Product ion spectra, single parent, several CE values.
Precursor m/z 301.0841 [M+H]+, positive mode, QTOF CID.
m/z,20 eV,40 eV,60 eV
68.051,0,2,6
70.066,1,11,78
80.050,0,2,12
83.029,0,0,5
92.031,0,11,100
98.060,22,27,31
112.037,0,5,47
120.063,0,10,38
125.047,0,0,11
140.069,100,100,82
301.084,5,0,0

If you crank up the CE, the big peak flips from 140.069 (C5H9F3N+) to 92.031 (C3H4F2N+).
FORMULA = C10H15F3N2O3S
NAME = N-cyclopropyl-2-methyl-1,1-dioxo-N-(2,2,2-trifluoroethyl)-1lambda6,2-thiazolidine-5-carboxamide
SMILES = CN1CCC(C(=O)N(CC(F)(F)F)C2CC2)S1(=O)=O
